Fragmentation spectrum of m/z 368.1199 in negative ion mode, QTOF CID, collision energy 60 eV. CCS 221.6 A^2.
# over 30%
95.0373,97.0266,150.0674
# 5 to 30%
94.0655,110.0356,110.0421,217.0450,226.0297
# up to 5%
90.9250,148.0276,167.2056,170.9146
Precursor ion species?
[M-H]-
State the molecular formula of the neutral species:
C18H19N5O2S
Please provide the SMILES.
Cc1nc(-c2ccc(C(=O)N3CCCCC3c3nc(=O)[nH][nH]3)cc2)cs1
Give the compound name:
5-{1-[4-(2-methyl-1,3-thiazol-4-yl)benzoyl]piperidin-2-yl}-2,3-dihydro-1H-1,2,4-triazol-3-one
